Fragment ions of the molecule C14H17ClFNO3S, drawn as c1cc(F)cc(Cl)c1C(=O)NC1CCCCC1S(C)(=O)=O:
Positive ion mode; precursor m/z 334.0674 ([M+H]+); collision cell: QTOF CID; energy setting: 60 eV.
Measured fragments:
74.016; 2
93.014; 2 C6H2F+
108.985; 17
128.991; 100 C6H3ClF+
156.986; 83 C7H3ClFO+
156.998; 19
CCS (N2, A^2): 165.8
